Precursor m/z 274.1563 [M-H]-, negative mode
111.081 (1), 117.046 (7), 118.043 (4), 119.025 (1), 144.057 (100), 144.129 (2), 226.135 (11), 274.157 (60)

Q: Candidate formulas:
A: C15H21N3O2 (+0.7 ppm), C12H22FN3O3 (-3.4 ppm), C13H26NO3P (-5.3 ppm), C13H20F3N3 (+9.6 ppm); 9 CHNOPSFCl formulas within 10 ppm
Q: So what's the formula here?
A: C15H21N3O2
Q: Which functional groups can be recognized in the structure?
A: alcohol; nitrile; pyridine
Q: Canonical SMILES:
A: N#Cc1ccc(NC(CO)C(O)C2CCCCC2)nc1
Q: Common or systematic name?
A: 6-[(1-cyclohexyl-1,3-dihydroxypropan-2-yl)amino]pyridine-3-carbonitrile
Q: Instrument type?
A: Bruker timsTOF Pro 2
Q: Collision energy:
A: 20 eV
Q: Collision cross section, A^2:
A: 169.2
